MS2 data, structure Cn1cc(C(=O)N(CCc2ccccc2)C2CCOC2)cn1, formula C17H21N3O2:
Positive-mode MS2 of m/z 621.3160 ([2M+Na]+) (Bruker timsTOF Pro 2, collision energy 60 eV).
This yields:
105.071,9 109.040,8 130.044,7 166.087,12
322.154,100
